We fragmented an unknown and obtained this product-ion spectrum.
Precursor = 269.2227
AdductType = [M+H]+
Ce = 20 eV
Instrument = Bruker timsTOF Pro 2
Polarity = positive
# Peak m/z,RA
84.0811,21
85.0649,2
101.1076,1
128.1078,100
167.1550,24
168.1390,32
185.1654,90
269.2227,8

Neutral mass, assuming [M+H]+: 269.2227 - 1.0073 = 268.2154 Da.
Considering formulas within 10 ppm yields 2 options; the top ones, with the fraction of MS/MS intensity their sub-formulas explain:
C15H28N2O2 +1.3 ppm, 100%
C8H25FN8O +7.0 ppm, 1%
A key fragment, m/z 168.1390, matches C10H18NO+ derived from C15H28N2O2 and has no counterpart in C8H25FN8O.
Top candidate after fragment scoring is C15H28N2O2 at +1.3 ppm with RDBE 3.
Diagnostic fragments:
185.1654 C10H21N2O+, loss of C5H8O
168.1390 C10H18NO+, loss of C5H11NO
167.1550 C10H19N2+, loss of C5H10O2
128.1078 C7H14NO+, loss of C8H15NO
84.0811 C5H10N+, loss of C10H19NO2
These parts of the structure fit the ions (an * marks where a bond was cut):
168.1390 *CCN(C(=O)C(C)CC)C1CC1
128.1078 *CCNC(=O)C(C)CC
84.0811 *CCN(*)C1CC1
It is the C15H28N2O2 compound drawn as CCC(C)C(=O)NCCN(C(=O)C(C)CC)C1CC1.
